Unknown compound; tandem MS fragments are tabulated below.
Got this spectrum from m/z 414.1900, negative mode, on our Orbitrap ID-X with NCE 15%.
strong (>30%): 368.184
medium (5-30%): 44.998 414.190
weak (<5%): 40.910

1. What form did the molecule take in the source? [M+HCOO]-
2. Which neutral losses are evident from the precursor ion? CH2O2 (formic acid from the adduct) to 368.184
3. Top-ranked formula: C18H23N7O2
4. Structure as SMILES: N(CC12CCCC1CN(c1ccc3nnnn3n1)C2)C(=O)C1=CCOCC1
